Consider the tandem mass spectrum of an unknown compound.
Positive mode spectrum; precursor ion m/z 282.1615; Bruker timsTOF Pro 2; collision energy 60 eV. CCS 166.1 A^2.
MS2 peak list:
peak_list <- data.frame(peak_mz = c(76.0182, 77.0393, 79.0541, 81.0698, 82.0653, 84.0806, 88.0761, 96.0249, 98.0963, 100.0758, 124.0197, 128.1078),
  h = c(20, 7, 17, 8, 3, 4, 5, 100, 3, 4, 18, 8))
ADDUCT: [M+H]+
NEUTRAL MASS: 281.1540
PRECURSOR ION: C14H21FN3O2+
FRAGMENTS: 124.0197 C6H3FNO+, 96.0249 C5H3FN+, 76.0182 C5H2N+
DIAGNOSTIC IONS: 84.0806 = tetrahydropyridinium (piperidine type)
FORMULA: C14H20FN3O2
RDBE: 6
GROUPS: amide, alcohol, tertiary amine, pyridine, piperidine, aryl fluoride
SMILES: O=C(NCC1CCCCN1CCO)c1cncc(F)c1
